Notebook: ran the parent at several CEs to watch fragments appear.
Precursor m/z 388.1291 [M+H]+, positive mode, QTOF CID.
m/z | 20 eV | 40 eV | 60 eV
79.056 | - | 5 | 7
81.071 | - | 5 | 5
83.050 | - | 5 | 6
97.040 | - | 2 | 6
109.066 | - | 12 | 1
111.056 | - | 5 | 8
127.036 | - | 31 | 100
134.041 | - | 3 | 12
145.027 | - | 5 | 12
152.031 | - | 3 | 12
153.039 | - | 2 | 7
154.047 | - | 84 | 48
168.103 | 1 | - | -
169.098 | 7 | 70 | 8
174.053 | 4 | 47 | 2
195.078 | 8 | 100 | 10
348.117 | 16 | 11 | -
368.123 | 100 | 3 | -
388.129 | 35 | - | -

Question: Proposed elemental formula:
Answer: C17H17F4N3O3
Question: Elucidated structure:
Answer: O=C(NCC(F)(F)c1cc(F)cc(F)c1)Nc1cc(C2CCOCC2)on1
